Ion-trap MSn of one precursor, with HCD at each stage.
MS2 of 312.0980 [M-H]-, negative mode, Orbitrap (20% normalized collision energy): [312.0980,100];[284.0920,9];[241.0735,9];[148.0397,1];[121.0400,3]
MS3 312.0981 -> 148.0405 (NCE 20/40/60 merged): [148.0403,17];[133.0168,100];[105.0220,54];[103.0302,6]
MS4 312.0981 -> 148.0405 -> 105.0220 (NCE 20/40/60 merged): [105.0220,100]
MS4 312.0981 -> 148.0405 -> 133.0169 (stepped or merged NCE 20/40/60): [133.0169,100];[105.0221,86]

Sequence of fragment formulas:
C16H14N3O4- -(C8H8N2O2)-> C8H6NO2- -(C2H3O)-> C6H3NO-
C16H14N3O4- -(C8H8N2O2)-> C8H6NO2- -(CH3)-> C7H3NO2-
{"formula": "C16H15N3O4", "smiles": "COc1cc(C=NNC(=O)c2ccncc2)ccc1OC(C)=O"}
